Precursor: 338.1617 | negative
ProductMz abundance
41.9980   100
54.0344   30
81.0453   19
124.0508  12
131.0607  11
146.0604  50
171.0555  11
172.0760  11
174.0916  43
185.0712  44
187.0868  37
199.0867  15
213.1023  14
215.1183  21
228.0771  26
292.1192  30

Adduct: [M-H]-
Formula: C18H21N5O2
Precursor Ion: C18H20N5O2-
Fragments: 292.1192 C16H14N5O-, 228.0771 C12H10N3O2-, 187.0868 C11H11N2O-, 185.0712 C11H9N2O-, 174.0916 C11H12NO-, 146.0604 C9H8NO-, 54.0344 C3H4N-, 41.9980 CNO-
Diagnostic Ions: 41.9980 = cyanate
Groups: amide; benzene ring; pyrazole
Smiles: CC(=NNC(=O)c1ccn(C)n1)c1ccc(NC(=O)C2CCC2)cc1
Instrument: Orbitrap ID-X
Collision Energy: NCE 60
